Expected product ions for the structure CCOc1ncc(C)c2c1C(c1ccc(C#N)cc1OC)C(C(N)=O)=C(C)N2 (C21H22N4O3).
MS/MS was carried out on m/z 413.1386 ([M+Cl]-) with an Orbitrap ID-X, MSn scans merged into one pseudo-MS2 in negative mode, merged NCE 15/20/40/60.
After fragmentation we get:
strong (>30%): 41.9982 244.1083 377.1607
medium (5-30%): 172.0636
weak (<5%): 102.0345 173.0714 201.1027
